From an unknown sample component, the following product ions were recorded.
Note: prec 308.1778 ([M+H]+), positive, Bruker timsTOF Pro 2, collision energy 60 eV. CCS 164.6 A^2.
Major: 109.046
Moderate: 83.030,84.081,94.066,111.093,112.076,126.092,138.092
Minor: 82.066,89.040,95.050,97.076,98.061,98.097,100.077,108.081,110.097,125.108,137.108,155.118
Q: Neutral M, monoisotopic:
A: 307.1696
Q: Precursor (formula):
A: C16H23FN3O2+
Q: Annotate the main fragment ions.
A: 112.076 C6H10NO+; 109.046 C7H6F+; 84.081 C5H10N+
Q: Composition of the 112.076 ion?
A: C6H10NO+
Q: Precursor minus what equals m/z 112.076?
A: C10H13FN2O
Q: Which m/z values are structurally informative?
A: 109.046 = fluorobenzyl, 84.081 = tetrahydropyridinium (piperidine type)
Q: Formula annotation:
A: C16H22FN3O2
Q: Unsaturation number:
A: 7
Q: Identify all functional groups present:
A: amide, primary amine, benzene ring, piperidine, aryl fluoride
Q: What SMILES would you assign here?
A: NCCNC(=O)C1CCCN(C(=O)Cc2cccc(F)c2)C1
